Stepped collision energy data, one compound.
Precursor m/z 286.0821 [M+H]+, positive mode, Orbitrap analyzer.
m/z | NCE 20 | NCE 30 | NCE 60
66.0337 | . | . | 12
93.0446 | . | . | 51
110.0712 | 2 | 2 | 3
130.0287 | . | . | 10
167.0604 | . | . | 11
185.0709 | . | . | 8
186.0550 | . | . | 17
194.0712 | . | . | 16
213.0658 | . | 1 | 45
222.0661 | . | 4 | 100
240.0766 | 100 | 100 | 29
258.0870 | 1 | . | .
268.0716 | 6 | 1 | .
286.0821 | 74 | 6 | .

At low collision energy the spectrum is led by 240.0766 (C13H10N3O2+); at high energy, 222.0661 (C13H8N3O+) takes over.
Q: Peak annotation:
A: 240.0766 C13H10N3O2+, 222.0661 C13H8N3O+, 194.0712 C12H8N3+, 186.0550 C11H8NO2+, 130.0287 C8H4NO+, 93.0446 C5H5N2+, 66.0337 C4H4N+
Q: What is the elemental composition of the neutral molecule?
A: C14H11N3O4
Q: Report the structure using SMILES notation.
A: O=C(O)C(Cc1cnc[nH]1)N1C(=O)c2ccccc2C1=O
Q: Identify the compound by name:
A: phathalic-anhydride L-histidine
